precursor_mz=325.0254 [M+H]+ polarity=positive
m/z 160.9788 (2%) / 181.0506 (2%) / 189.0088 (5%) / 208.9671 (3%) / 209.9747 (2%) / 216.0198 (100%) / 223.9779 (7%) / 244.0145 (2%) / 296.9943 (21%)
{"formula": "C13H10Cl2N4O2", "neutral_losses": "C2H4 (ethylene) to 296.9943", "groups": "ester; nitrile; benzene ring; pyrazole; aryl chloride", "name": "ethyl 5-amino-4-cyano-1-(2,4-dichlorophenyl)-1H-pyrazole-3-carboxylate", "smiles": "c1cc(Cl)cc(Cl)c1-n1nc(C(=O)OCC)c(C#N)c1N", "instrument": "Orbitrap ID-X", "collision_energy": "NCE 60%"}
